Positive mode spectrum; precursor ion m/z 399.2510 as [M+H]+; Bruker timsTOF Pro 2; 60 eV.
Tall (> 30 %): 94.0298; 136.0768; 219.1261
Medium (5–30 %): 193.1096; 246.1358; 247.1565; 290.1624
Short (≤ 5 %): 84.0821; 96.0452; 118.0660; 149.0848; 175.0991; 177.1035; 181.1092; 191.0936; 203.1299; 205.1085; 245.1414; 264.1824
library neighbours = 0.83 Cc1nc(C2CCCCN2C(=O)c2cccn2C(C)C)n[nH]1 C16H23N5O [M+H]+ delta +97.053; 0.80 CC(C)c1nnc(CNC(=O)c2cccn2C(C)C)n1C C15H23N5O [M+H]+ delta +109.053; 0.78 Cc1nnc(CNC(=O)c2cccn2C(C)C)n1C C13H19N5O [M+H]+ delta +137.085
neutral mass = 398.2430
formula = C21H30N6O2
fragments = 219.1261 C11H15N4O+; 136.0768 C8H10NO+; 94.0298 C5H4NO+
smiles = CC(C)n1cccc1C(=O)NC1CCCN(c2cc(N3CCOCC3)ncn2)C1
